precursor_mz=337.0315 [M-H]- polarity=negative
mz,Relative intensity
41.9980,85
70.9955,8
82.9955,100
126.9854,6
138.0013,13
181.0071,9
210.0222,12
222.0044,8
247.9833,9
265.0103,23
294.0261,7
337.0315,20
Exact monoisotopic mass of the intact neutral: 338.0395. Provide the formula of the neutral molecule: C14H14N2O4S2. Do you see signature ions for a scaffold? 41.9980 = cyanate. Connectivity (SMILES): CCOC(=O)c1c(NC(=O)c2cccs2)sc(C(N)=O)c1C. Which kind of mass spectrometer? Orbitrap ID-X. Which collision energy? NCE 45.
